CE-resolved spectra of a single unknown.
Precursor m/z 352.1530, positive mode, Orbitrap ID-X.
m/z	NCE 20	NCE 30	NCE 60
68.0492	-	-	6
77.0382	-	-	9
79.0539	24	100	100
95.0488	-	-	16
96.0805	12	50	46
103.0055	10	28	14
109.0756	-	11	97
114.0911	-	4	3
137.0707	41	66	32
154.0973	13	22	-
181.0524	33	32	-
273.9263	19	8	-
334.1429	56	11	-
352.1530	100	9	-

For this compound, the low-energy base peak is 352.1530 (C16H23ClN5O2+) and the high-energy base peak is 79.0539 (C6H7+).
Q: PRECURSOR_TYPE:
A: [M+H]+
Q: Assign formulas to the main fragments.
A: 334.1429 C16H21ClN5O+; 181.0524 C9H10ClN2+; 154.0973 C7H12N3O+; 137.0707 C7H9N2O+; 109.0756 C6H9N2+; 103.0055 C3H4ClN2+; 96.0805 C6H10N+; 95.0488 C6H7O+
Q: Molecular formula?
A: C16H22ClN5O2
Q: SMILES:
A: C1C(Cn2cc(Cl)cn2)CC(NC(=O)Cc2cc(C)nn2C)C1O
